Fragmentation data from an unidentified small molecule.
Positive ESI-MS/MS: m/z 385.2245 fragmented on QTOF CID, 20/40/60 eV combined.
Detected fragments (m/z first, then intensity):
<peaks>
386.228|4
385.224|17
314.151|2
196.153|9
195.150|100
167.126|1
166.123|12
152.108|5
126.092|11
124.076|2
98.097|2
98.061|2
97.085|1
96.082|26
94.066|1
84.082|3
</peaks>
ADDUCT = [M+H]+
NEUTRAL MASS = 384.2161
PRECURSOR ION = C21H29N4O3+
FORMULA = C21H28N4O3
SMILES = COc1cc(-c2noc(CN3CCC(C(=O)N4CCCC4)CC3)n2)ccc1C
